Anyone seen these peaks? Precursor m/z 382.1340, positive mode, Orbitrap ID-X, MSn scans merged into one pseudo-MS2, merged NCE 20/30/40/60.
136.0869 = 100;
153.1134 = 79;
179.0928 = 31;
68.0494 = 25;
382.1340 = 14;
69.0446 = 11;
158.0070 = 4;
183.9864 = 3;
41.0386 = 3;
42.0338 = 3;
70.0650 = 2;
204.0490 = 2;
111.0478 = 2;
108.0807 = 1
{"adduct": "[M+H]+", "formula": "C16H20FN5O3S", "rdbe": "9", "smiles": "CCS(=O)(=O)c1cc(F)ccc1NC(=O)NC1CCCn2nc(C)nc21"}
